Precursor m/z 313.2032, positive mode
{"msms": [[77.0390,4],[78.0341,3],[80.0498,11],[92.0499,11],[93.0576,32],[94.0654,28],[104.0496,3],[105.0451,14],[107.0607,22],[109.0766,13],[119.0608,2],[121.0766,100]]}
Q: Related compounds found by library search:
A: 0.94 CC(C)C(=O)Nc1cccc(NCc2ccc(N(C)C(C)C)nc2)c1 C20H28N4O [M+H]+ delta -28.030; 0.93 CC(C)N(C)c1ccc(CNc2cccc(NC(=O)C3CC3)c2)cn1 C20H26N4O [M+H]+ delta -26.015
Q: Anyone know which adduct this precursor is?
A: [M+H]+
Q: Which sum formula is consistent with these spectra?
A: C18H24N4O
Q: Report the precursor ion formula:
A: C18H25N4O+
Q: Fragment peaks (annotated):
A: 121.0766 C7H9N2+; 109.0766 C6H9N2+; 107.0607 C6H7N2+; 105.0451 C6H5N2+; 94.0654 C6H8N+; 93.0576 C6H7N+; 92.0499 C6H6N+; 80.0498 C5H6N+
Q: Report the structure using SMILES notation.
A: CC(=O)Nc1cccc(NCc2ccc(N(C)C(C)C)nc2)c1
Q: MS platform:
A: Bruker timsTOF Pro 2
Q: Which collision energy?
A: 60 eV
Q: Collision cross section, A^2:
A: 173.9
